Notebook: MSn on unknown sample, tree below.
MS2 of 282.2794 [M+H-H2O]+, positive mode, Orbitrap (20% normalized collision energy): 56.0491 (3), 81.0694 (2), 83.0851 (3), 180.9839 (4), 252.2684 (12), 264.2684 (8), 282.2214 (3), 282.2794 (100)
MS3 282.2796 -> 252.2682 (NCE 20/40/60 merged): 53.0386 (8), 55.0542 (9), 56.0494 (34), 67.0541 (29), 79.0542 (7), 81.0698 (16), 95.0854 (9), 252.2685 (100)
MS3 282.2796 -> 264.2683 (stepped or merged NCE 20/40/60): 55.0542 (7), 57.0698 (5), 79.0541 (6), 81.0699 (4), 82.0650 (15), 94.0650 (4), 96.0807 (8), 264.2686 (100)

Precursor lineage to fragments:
C18H36NO+ -(CH2O)-> C17H34N+
C18H36NO+ -(H2O)-> C18H34N+
formula: C18H37NO2
smiles: CCCCCCCCCCCCCC=CC(O)C(N)CO
name: sphingosine
reported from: Homo sapiens
